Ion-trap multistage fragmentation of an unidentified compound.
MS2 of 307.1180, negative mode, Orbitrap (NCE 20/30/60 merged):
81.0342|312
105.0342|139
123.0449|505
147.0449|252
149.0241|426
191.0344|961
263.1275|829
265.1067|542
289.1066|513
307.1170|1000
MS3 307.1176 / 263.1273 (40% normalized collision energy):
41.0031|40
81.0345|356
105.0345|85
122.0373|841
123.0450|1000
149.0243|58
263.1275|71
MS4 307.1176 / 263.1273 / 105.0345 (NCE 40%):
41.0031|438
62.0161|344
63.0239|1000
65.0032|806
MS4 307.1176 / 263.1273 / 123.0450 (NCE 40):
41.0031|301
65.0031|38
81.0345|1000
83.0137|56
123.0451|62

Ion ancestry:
C16H19O6-, minus CO2 gives C15H19O4-
Question: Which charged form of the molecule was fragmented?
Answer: [M-H]-
Question: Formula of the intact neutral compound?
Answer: C16H20O6
Question: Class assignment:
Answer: Phenylpropanoids and polyketides > Macrolides and analogues
Question: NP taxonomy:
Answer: Polyketides > Macrolides
Question: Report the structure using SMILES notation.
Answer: CC1CCCC(O)CC(=O)c2c(O)cc(O)cc2CC(=O)O1
